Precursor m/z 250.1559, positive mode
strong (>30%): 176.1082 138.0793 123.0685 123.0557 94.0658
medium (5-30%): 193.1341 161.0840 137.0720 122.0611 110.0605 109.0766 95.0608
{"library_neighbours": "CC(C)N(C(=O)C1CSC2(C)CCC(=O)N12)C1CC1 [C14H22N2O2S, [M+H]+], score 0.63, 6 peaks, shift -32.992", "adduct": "[M+H]+", "formula": "C13H19N3O2", "precursor_ion": "C13H20N3O2+", "fragments": "138.0793 C7H10N2O+; 123.0557 C6H7N2O+; 94.0658 C6H8N+", "smiles": "Cn1ccc(CNC2C(=O)NCC2(C)C)cc1=O", "instrument": "Bruker timsTOF Pro 2", "collision_energy": "40 eV"}
